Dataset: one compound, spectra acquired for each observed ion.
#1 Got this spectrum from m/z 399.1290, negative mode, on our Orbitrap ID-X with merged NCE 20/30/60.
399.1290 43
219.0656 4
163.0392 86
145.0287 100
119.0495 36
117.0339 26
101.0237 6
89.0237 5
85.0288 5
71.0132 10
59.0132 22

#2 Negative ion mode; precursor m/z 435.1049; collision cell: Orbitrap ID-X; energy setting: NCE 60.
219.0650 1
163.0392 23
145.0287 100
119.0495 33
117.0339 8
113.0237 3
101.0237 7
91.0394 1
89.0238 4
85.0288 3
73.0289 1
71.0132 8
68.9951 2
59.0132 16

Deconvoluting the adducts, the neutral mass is 400.1363 from 399.1290 as [M-H]-; 400.1355 from 435.1049 as [M+Cl]-.
1. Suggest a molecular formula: C18H24O10
2. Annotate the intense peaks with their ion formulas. from the [M-H]- precursor, 163.0392 C9H7O3-; 145.0287 C9H5O2-; 119.0495 C8H7O-; 117.0339 C8H5O-; 59.0132 C2H3O2-
3. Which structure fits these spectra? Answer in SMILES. O=C(C=Cc1ccc(O)cc1)OC(CO)COC1OC(CO)C(O)C(O)C1O
4. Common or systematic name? Regaloside H
